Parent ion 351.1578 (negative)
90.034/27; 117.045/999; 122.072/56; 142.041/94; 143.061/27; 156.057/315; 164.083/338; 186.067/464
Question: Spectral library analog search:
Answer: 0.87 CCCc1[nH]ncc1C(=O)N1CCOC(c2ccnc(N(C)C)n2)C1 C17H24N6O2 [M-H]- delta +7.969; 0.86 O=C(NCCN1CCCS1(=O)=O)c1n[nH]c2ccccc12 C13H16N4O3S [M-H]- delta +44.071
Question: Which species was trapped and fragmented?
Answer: [M-H]-
Question: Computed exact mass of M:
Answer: 352.1648
Question: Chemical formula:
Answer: C18H20N6O2
Question: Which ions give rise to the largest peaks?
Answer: 186.067 C10H8N3O-; 164.083 C8H10N3O-; 156.057 C9H6N3-; 142.041 C8H4N3-; 122.072 C6H8N3-; 117.045 C7H5N2-
Question: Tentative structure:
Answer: C1(c2ccnc(N(C)C)n2)CN(C(=O)c2n[nH]c3ccccc23)CCO1
Question: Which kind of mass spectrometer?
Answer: Bruker timsTOF Pro 2
Question: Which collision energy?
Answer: 40 eV
Question: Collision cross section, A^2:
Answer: 257.6
